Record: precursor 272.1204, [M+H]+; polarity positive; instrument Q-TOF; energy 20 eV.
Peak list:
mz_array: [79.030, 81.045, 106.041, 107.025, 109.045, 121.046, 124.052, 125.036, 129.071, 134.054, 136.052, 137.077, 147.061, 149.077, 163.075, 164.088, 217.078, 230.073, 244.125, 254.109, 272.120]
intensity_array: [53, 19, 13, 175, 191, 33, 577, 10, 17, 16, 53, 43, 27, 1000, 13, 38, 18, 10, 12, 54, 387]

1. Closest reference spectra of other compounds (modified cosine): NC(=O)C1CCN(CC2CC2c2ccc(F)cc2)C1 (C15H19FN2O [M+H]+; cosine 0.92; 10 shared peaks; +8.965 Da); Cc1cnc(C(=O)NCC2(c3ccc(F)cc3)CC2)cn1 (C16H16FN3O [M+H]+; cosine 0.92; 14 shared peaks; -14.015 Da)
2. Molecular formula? C15H14FN3O
3. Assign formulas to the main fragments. 254.109 C15H13FN3+; 164.088 C10H11FN+; 149.077 C10H10F+; 137.077 C9H10F+; 136.052 C6H6N3O+; 124.052 C5H6N3O+; 109.045 C7H6F+; 107.025 C5H3N2O+
4. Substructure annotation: amide, benzene ring, aryl fluoride
5. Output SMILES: O=C(NCC1(c2ccc(F)cc2)CC1)c1cnccn1
